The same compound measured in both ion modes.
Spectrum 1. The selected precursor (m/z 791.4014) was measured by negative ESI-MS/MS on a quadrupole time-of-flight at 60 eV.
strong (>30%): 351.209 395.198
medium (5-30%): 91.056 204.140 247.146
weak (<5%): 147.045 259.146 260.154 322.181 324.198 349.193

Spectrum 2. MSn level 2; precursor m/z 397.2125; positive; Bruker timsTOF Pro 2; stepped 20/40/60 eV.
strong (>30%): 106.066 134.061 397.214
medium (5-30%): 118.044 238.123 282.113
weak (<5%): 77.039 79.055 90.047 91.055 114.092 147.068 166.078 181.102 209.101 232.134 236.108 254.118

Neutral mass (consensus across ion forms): 396.2043 from 791.4014 as [2M-H]-; 396.2052 from 397.2125 as [M+H]+
What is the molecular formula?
C23H28N2O4
Peak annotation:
from the [2M-H]- precursor, 395.198 C23H27N2O4-; 351.209 C22H27N2O2-; 247.146 C14H19N2O2-; 204.140 C13H18NO-; 91.056 C7H7-
SMILES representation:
c1(CC(NC(=O)c2ccc(CN3CC(C)OC(C)C3)cc2)C(=O)O)ccccc1
